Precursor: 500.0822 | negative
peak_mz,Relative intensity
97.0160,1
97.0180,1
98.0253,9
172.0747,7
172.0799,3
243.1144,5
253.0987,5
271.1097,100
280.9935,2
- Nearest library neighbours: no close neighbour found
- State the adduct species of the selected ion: [M+HCOO]-
- Which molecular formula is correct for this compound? C22H22BrN3O3
- Elemental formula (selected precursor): C23H23BrN3O5-
- Give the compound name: 1-(2-bromophenyl)-5-oxo-N-[1-(2-oxo-1,2,3,4-tetrahydroquinolin-6-yl)ethyl]pyrrolidine-3-carboxamide
- Compound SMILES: CC(NC(=O)C1CC(=O)N(c2ccccc2Br)C1)c1ccc2c(c1)CCC(=O)N2
- MS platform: Bruker timsTOF Pro 2
- Which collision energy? 40 eV
- Collision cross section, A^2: 209.8
